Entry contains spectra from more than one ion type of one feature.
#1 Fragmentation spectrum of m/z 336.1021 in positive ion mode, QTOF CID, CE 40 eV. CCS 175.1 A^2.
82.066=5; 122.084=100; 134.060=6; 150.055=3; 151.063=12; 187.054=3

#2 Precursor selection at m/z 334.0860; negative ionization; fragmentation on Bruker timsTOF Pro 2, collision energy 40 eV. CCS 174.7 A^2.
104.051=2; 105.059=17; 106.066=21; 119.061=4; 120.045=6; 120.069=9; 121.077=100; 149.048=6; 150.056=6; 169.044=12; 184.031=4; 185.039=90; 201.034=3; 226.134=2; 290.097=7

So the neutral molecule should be 335.0948 from 336.1021 as [M+H]+, 335.0933 from 334.0860 as [M-H]-.
- Write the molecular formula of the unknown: C15H17N3O4S
- Peak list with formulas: from the [M-H]- precursor, 185.039 C7H9N2O2S-, 169.044 C7H9N2OS-, 121.077 C7H9N2-, 106.066 C7H8N-, 105.059 C7H7N-
- Please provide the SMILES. S(=O)(=O)(c1cnc2n1CCCC2)N(C)c1ccc(C(=O)O)cc1
